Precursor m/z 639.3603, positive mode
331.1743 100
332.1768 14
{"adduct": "[2M+Na]+", "neutral_mass": "308.1848", "formula": "C15H24N4O3", "precursor_ion": "C30H48N8NaO6+", "fragments": "331.1743 C15H24N4NaO3+", "instrument": "Bruker timsTOF Pro 2", "collision_energy": "20/40/60 eV combined", "ccs": "257.2"}
